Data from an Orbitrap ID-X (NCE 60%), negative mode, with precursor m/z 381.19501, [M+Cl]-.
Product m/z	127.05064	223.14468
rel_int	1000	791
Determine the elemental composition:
C20H30N2O3
Putative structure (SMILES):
O=C(NC1COCC1NC(=O)C1CCC=CCC1)C1CCC=CCC1
